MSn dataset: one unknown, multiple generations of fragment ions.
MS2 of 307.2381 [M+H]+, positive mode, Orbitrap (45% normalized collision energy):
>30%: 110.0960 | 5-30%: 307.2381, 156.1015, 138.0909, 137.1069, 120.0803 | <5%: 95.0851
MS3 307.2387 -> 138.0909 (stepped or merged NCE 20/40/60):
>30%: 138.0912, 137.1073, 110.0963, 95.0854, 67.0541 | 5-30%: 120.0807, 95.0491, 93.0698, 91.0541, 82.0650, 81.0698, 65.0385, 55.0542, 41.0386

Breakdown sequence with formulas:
C18H31N2O2+ -(C10H19NO)-> C8H12NO+
FORMULA	C18H30N2O2
SMILES	O=C(NC1CCC2(CCOCC2)CC1)C12CCCC1NCC2
